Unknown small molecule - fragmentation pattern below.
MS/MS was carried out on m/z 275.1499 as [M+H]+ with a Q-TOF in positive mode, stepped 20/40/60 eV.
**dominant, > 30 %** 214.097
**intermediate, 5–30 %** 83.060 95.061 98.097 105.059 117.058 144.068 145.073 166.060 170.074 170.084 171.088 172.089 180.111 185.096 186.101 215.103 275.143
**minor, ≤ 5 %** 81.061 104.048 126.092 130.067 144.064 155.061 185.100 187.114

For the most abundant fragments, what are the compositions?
214.097 C12H12N3O+; 186.101 C11H12N3+; 170.084 C11H10N2+; 144.068 C9H8N2+; 117.058 C8H7N+; 105.059 C7H7N+; 95.061 C5H7N2+; 83.060 C4H7N2+
Determine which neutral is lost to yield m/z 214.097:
C2H7NO
Chemical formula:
C14H18N4O2
Sum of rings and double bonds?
8
Output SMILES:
CON(C)C(=O)c1ccc(NCc2nccn2C)cc1
